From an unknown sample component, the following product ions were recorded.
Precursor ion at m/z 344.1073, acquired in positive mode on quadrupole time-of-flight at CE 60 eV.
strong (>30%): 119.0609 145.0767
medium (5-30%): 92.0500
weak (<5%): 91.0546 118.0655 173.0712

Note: [M+H]+ assumed; M = 344.1073 - 1.0073 = 343.1000 Da.
Accurate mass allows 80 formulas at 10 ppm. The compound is C17H17N3O3S (+2.8 ppm, 11 rings plus double bonds).
Product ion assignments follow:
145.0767 C9H9N2+, loss of C8H9NO3S
119.0609 C7H7N2+, loss of C10H11NO3S
92.0500 C6H6N+, loss of C11H12N2O3S
Final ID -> c1ccc(NC(=O)Cc2cn3cccc(C)c3n2)c(S(C)(=O)=O)c1 | C17H17N3O3S
